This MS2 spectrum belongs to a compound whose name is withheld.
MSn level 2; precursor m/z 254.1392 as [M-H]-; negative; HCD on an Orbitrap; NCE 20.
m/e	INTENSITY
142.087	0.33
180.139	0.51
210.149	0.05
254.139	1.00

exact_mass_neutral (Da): 255.1471. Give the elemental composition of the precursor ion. C13H20NO4-. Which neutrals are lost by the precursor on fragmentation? CO2 (carbon dioxide) to 210.149. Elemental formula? C13H21NO4. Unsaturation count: 4. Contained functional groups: carboxylic acid, amide, piperidine. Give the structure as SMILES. CC1CCCN(C(=O)C2CCCOC2)C1C(=O)O. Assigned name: 3-methyl-1-(oxane-3-carbonyl)piperidine-2-carboxylic acid.
